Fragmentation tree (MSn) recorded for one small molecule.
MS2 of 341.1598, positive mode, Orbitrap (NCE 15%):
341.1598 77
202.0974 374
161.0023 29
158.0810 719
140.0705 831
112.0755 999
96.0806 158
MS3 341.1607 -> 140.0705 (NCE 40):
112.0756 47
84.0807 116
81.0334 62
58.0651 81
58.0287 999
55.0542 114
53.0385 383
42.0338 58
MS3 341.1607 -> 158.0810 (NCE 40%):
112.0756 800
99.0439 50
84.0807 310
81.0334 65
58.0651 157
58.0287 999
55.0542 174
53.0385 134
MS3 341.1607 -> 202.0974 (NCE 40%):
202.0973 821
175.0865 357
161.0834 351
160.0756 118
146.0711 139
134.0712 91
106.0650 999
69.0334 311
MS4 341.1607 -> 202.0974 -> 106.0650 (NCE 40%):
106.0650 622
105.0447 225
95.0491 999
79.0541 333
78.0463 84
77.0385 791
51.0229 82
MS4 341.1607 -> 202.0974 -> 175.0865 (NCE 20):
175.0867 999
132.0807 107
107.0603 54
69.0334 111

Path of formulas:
C18H21N4O3+ -(C7H9NO2)-> C11H12N3O+ -(C4H4N2O)-> C7H8N+
C18H21N4O3+ -(C7H9NO2)-> C11H12N3O+ -(CHN)-> C10H11N2O+
Adduct: [M+H]+
Formula: C18H20N4O3
Smiles: CNC(=O)C1(c2nc(-c3ccc(N4CCCC4=O)cc3)no2)CCC1
